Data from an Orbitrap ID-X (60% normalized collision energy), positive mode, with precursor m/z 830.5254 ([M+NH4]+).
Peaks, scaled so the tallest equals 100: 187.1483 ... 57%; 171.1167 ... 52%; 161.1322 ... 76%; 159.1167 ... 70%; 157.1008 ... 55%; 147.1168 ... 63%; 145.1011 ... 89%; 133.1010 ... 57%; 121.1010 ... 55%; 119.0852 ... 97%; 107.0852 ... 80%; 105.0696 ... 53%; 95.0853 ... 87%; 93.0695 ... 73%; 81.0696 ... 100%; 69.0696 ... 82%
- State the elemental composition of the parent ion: C43H76NO14+
- Product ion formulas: 161.1322 C12H17+, 145.1011 C11H13+, 119.0852 C9H11+, 107.0852 C8H11+, 95.0853 C7H11+, 93.0695 C7H9+, 81.0696 C6H9+, 69.0696 C5H9+
- Any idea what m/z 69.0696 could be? C5H9+
- Neutral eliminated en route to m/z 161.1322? C31H59NO14
- Formula: C43H72O14
- Ring/double-bond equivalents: 8
- Please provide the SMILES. COC1C=C2C(CCC(OC3OC(CO)C(O)C(O)C3O)C2(C)C)C2(C)CCC3(C)C(C(C)C(O)C(C=C(C)C)OC4OC(CO)C(O)C(O)C4O)CCC3(C)C12
- Which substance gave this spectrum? Karaviloside V
